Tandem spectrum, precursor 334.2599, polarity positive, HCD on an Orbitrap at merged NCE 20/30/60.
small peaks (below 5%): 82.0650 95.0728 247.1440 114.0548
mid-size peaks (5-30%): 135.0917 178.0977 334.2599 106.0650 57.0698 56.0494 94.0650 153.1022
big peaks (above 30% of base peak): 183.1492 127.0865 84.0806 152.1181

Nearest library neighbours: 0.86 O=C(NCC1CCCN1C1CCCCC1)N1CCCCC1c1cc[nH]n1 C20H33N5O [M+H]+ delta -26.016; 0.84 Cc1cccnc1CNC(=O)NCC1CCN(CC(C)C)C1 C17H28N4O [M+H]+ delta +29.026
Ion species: [M+H]+
Formula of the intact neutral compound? C18H31N5O
Connectivity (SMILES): CN(C)c1cccc(CNC(=O)NC2CCN(C(C)(C)C)CC2)n1
